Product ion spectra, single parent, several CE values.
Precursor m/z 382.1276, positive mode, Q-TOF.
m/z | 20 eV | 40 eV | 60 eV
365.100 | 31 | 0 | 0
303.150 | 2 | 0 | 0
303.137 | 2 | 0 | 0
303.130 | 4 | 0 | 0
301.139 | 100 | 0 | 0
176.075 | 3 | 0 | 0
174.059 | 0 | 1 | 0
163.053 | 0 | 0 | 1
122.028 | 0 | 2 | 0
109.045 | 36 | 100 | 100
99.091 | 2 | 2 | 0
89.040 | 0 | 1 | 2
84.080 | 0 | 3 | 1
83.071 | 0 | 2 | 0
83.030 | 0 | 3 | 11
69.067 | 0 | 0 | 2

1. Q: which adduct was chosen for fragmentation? [M+NH4]+
2. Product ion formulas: 365.100 C14H22FN2O4S2+, 109.045 C7H6F+
3. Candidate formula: C14H21FN2O4S2
4. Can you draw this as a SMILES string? C1CN(S(=O)(=O)CC)CCC1NS(=O)(=O)Cc1ccc(F)cc1
5. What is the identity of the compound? N-[1-(ethanesulfonyl)piperidin-4-yl]-1-(4-fluorophenyl)methanesulfonamide
